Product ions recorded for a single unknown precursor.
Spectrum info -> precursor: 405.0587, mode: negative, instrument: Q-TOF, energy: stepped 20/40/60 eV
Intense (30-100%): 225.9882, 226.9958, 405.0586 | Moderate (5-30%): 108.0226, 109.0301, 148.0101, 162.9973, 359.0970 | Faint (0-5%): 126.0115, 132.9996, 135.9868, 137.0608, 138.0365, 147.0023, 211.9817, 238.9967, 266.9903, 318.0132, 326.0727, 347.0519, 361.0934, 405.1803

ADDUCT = [M-H]-
PRECURSOR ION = C18H17N2O5S2-
FORMULA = C18H18N2O5S2
RDBE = 11
SMILES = CCOc1ccccc1OCC(=O)Nc1nc2ccc(S(C)(=O)=O)cc2s1
